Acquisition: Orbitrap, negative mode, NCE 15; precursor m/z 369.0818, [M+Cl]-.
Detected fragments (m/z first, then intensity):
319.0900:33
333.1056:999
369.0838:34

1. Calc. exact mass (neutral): 334.1129
2. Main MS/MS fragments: 333.1056 C17H15F2N2O3-; 319.0900 C16H13F2N2O3-
3. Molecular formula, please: C17H16F2N2O3
4. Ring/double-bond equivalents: 10
5. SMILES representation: COc1cc(=O)n2c(c1C(=O)Nc1cc(F)cc(F)c1)CCCC2
